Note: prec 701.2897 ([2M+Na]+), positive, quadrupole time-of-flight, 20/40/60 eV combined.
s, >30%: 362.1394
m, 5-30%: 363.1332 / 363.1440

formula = C18H18FN5O
